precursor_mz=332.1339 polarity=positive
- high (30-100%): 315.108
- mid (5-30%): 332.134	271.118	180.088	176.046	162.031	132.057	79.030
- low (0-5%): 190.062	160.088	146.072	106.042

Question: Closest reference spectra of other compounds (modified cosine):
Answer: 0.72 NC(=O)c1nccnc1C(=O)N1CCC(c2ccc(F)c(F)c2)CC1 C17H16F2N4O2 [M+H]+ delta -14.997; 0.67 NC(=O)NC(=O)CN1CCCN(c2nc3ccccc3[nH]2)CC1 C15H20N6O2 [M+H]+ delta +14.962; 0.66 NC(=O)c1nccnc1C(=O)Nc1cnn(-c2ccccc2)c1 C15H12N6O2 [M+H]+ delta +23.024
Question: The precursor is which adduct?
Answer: [M+H]+
Question: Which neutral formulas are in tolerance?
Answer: C14H21NO8 (-0.3 ppm), C9H22ClN5O6 (+2.3 ppm), C13H16F3N5O2 (+3.1 ppm), C15H17N5O4 (-4.3 ppm), C13H28Cl2NO2P (+9.5 ppm); 53 CHNOPSFCl formulas within 10 ppm
Question: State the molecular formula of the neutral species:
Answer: C13H16F3N5O2
Question: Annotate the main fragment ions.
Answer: 315.108 C13H14F3N4O2+; 271.118 C12H14F3N4+; 190.062 C9H8N3O2+; 180.088 C7H10N5O+; 176.046 C8H6N3O2+; 162.031 C7H4N3O2+
Question: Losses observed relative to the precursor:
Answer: H3N (ammonia) to 315.108
Question: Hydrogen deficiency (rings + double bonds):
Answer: 7
Question: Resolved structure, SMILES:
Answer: n1ccnc(C(=O)N2CCCN(CC(F)(F)F)CC2)c1C(N)=O
Question: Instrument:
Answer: Bruker timsTOF Pro 2
Question: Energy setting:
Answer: stepped 20/40/60 eV
